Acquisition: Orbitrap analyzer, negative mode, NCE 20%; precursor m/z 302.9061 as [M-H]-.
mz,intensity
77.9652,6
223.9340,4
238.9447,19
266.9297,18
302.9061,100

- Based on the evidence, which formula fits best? C6H6Cl2N2O4S2
- Chemical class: Benzenoids > Benzene and substituted derivatives > Benzenesulfonamides
- Inferred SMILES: NS(=O)(=O)c1cc(Cl)c(Cl)c(S(N)(=O)=O)c1
- So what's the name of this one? dichlorphenamide
